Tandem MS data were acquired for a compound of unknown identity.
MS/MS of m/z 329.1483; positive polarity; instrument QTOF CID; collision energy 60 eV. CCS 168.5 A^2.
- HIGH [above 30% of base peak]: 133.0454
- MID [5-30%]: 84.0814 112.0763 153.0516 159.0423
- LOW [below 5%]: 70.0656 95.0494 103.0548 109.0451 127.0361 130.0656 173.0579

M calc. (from [M+H]+): 329.1483 - 1.0073 = 328.1410 Da
Accurate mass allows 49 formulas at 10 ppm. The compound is C16H19F3N2O2 (+3.5 ppm, 7 rings plus double bonds).
Going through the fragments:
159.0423 C8H6F3+, loss of C8H14N2O2
153.0516 C9H7F2+, loss of C7H13FN2O2
112.0763 C6H10NO+, loss of C10H10F3NO
109.0451 C7H6F+, loss of C9H14F2N2O2
84.0814 C5H10N+, loss of C11H10F3NO2; tetrahydropyridinium (piperidine type)
Structural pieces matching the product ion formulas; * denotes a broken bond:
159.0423 *Cc1ccccc1C(F)(F)F
112.0763 *C1CCC(=O)NC1C
What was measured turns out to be c1cccc(CCC(=O)NC2CCC(=O)NC2C)c1C(F)(F)F, i.e. C16H19F3N2O2.
